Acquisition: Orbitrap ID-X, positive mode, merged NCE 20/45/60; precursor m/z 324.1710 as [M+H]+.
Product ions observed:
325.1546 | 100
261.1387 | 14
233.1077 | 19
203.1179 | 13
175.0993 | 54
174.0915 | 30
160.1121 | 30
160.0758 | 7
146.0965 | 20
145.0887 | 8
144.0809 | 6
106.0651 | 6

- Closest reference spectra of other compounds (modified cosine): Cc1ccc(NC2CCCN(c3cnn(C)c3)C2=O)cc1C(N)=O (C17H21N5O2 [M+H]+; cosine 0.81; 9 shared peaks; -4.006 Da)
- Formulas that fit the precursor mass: C10H23FN7O2P (+0.7 ppm), C19H21N3O2 (+1.1 ppm), C16H22FN3O3 (-2.5 ppm), C14H22ClN7 (+3.7 ppm); 15 CHNOPSFCl formulas within 5 ppm
- Empirical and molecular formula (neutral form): C19H21N3O2
- Key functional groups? amide; lactam; aniline nitrogen; benzene ring
- Identify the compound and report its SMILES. c1ccc(N2CCCC(Nc3ccc(C)c(C(N)=O)c3)C2=O)cc1
